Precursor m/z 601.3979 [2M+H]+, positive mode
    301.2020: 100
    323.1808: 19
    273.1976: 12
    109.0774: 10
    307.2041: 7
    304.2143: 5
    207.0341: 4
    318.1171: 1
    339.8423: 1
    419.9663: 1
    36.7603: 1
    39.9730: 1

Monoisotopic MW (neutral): 300.1950
Composition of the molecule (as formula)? C17H24N4O
Assigned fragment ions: 301.2020 C17H25N4O+; 109.0774 C6H9N2+
Q: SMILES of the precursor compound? c1cccc(OC2CCN(Cc3cn(C(C)(C)C)nn3)C2)c1
Which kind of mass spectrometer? Bruker timsTOF Pro 2
Which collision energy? stepped 20/40/60 eV
Collision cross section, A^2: 238.3
